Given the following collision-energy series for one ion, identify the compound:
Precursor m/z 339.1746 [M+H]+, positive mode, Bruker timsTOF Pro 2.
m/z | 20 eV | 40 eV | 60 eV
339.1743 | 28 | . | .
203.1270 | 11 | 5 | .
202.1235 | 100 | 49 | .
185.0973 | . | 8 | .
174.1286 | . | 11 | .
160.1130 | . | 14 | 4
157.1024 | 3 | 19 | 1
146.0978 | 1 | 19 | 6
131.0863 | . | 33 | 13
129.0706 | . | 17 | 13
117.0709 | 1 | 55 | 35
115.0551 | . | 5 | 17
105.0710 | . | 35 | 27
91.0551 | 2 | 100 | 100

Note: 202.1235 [C13H16NO+] is the top peak at low CE, replaced by 91.0551 [C7H7+] once the energy is high.
1. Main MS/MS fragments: 202.1235 C13H16NO+; 174.1286 C12H16N+; 160.1130 C11H14N+; 157.1024 C12H13+; 146.0978 C10H12N+; 131.0863 C10H11+; 129.0706 C10H9+; 117.0709 C9H9+
2. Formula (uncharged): C17H26N2O3S
3. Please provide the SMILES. CCS(=O)(=O)CCNC(=O)N1CCCC(c2ccccc2)CC1
